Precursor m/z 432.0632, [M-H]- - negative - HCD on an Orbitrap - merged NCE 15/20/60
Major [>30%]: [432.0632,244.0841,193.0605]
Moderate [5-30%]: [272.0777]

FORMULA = C19H17Cl2N5O3
FRAGMENTS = 272.0777 C12H10N5O3-, 244.0841 C11H10N5O2-, 193.0605 C7H7N5O2-
GROUPS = benzene ring, furan, imidazole, pyrimidine, aryl chloride
SMILES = Cn1c(=O)c2c(nc(NCc3ccco3)n2Cc2ccc(Cl)cc2Cl)n(C)c1=O
